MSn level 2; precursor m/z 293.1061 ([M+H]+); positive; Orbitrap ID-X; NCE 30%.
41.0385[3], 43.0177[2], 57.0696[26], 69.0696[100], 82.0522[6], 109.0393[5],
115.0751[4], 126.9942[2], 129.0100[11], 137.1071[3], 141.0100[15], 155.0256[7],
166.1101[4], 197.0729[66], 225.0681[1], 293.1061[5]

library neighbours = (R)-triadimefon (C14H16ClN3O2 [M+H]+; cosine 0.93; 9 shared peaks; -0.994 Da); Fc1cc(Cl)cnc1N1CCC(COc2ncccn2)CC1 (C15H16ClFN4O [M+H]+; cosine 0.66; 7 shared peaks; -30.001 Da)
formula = C15H17ClN2O2
fragments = 197.0729 C11H14ClO+, 141.0100 C7H6ClO+, 129.0100 C6H6ClO+, 115.0751 C6H11O2+, 109.0393 C5H5N2O+, 82.0522 C4H6N2+, 69.0696 C5H9+, 57.0696 C4H9+
diagnostic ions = 57.0696 = butyl cation
class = Benzenoids > Phenol ethers
smiles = c1(Cl)ccc(OC(C(=O)C(C)(C)C)n2ccnc2)cc1
name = Climbazole
